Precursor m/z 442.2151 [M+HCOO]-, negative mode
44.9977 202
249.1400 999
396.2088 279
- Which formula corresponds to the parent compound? C23H28FN3O2
- Identified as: N3-[(4-FLUOROPHENYL)METHYL]-3-METHYL-N1-(2-PHENYLETHYL)PIPERIDINE-1,3-DICARBOXAMIDE
- What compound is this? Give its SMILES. CC1(C(=O)NCc2ccc(F)cc2)CCCN(C(=O)NCCc2ccccc2)C1
- MS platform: Orbitrap ID-X
- Collision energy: NCE 20
